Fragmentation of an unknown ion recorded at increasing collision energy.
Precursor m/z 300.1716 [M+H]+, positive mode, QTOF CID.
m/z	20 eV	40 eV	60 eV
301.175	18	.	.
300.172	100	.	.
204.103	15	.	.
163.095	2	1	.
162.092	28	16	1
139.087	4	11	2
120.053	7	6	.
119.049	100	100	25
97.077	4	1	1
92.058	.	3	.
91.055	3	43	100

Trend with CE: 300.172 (C17H22N3O2+) dominant early, 91.055 (C7H7+) dominant late.
{"formula": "C17H21N3O2", "smiles": "Cc1ccccc1C(=O)N1CCOCC1c1c(C)n[nH]c1C"}
